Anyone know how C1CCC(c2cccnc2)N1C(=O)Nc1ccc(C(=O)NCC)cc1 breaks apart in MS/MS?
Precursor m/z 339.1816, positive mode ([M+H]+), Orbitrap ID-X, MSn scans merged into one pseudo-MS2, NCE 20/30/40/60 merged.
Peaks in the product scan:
{"ms2": [[63.0228, 15, "C5H3+"], [90.0337, 48, "C6H4N+"], [118.0650, 22, "C8H8N+"], [130.0650, 14, "C9H8N+"], [132.0806, 15, "C9H10N+"], [146.0235, 59, "C8H4NO2+"], [175.0866, 32, "C10H11N2O+"], [294.1238, 100, "C17H16N3O2+"]]}
